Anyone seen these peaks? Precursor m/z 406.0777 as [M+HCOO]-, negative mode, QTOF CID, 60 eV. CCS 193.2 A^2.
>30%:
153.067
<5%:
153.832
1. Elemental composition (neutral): C15H15ClF3N3O2
2. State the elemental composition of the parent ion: C16H16ClF3N3O4-
3. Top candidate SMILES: c1(C2CCOCC2)nc(CNc2cc(Cl)cc(C(F)(F)F)c2)no1
